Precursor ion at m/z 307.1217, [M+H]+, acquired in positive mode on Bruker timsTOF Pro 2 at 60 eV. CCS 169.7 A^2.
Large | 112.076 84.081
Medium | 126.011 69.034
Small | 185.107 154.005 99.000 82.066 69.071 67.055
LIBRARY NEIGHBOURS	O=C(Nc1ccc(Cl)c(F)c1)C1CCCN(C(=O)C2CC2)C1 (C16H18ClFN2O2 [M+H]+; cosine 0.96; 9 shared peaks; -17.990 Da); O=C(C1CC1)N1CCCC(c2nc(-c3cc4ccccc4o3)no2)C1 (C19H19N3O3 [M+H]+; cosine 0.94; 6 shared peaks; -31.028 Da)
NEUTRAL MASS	306.1135
CANDIDATE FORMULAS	C12H20FN2O4P (-0.2 ppm), C13H22O6S (+2.3 ppm), C12H12F2N8 (-2.9 ppm), C16H19ClN2O2 (+3.0 ppm); 44 CHNOPSFCl formulas within 10 ppm
FORMULA	C16H19ClN2O2
FRAGMENTS	112.076 C6H10NO+; 84.081 C5H10N+; 69.034 C4H5O+
RDBE	8
SMILES	O=C(Nc1ccccc1Cl)C1CCCN(C(=O)C2CC2)C1
